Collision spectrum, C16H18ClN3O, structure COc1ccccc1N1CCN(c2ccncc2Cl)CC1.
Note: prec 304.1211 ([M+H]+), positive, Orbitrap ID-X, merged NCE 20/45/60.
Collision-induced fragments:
tall	304.1211
medium	114.0104,120.0443,127.0182,129.0213,141.0214,146.0600,150.0913,155.0370
short	119.0603,121.0521,128.0261,133.0522,134.0600,148.0756,161.0836
